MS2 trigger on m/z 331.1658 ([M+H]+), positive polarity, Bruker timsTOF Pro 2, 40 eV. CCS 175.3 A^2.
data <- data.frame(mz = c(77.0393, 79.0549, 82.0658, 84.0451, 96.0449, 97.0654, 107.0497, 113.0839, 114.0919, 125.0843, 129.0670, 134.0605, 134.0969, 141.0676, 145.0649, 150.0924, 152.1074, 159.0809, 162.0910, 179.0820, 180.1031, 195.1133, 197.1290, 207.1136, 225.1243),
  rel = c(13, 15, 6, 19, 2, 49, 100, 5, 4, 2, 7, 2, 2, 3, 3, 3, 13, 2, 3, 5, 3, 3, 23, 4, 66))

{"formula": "C18H22N2O4", "smiles": "O=C1CCC(N2Cc3ccccc3OC3(CCOCC3)C2)C(=O)N1"}
